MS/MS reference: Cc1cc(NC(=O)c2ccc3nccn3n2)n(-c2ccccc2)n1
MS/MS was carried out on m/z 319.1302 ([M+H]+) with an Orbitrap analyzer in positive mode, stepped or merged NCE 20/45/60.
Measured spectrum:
major (>30%): [319.1301 [C17H15N6O+] 200.0817 [C11H10N3O+]]
moderate (5-30%): [120.0553 [C6H6N3+] 131.0601 164.0453 132.0441 118.0397 [C6H4N3+] 159.0550]
minor (<5%): [133.0758 104.0492]
